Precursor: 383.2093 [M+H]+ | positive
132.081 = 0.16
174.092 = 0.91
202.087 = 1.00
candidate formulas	C15H28F2N4O5 (-2.0 ppm), C21H26F4N2 (-3.1 ppm), C21H26N4O3 (+4.0 ppm); 60 CHNOPSFCl formulas within 10 ppm
formula	C21H26N4O3
fragments	202.087 C12H12NO2+, 174.092 C11H12NO+, 132.081 C9H10N+
smiles	O=C(C)N1Cc2ccccc2CC1C(=O)N1CCN(Cc2cc(C)no2)CC1
instrument	Bruker timsTOF Pro 2
collision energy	20 eV
